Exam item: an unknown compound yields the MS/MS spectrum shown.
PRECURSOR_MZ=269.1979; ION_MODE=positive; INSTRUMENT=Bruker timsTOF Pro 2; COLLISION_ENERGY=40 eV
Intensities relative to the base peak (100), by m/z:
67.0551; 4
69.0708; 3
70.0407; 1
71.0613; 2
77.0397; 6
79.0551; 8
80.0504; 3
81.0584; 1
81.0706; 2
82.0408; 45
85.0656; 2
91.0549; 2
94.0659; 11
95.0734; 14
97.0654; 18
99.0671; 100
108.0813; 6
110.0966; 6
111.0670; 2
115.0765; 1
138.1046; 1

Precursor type [M+H]+; M(neutral) = 269.1979 - 1.0073 = 268.1906 Da.
Neutral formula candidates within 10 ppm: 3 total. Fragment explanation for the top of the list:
C10H25FN4O3 -1.7 ppm, 38%
C13H24N4O2 +2.6 ppm, 100%
C8H25ClN8 +5.8 ppm, 0%
Best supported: C13H24N4O2, mass error +2.6 ppm, RDBE 4.
The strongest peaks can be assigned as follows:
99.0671 C3H7N4+, loss of C10H18O2
97.0654 C6H9O+, loss of C7H16N4O
95.0734 C6H9N+, loss of C7H16N3O2
94.0659 C6H8N+, loss of C7H17N3O2
82.0408 C3H4N3+, loss of C10H21NO2
79.0551 C6H7+, loss of C7H18N4O2
77.0397 C6H5+, loss of C7H20N4O2
Which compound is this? (4-{[(1-tert-butyl-1H-1,2,3-triazol-4-yl)methyl]amino}oxan-4-yl)methanol, C13H24N4O2, SMILES CC(C)(C)n1cc(CNC2(CO)CCOCC2)nn1.
